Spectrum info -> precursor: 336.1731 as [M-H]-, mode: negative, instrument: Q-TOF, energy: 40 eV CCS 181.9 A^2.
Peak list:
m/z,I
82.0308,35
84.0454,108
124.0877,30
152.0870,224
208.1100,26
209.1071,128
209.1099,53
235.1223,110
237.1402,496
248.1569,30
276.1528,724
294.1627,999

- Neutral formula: C17H24FN3O3
- SMILES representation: CC(=O)N1CC(O)CC1C(=O)NCc1ccc(F)c(CN(C)C)c1
- Proper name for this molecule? (2R,4R)-1-acetyl-N-({3-[(dimethylamino)methyl]-4-fluorophenyl}methyl)-4-hydroxypyrrolidine-2-carboxamide
